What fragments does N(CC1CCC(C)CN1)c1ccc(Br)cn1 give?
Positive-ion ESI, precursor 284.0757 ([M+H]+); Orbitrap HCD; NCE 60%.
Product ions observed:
112.1117	100
44.0493	72
95.0851	59
69.0695	50
67.0538	49
56.0492	31
55.0539	30
172.9708	19
70.0647	16
184.9708	9
93.0695	8
41.0384	7
84.0804	7
83.0851	5
110.0962	2
58.0648	2
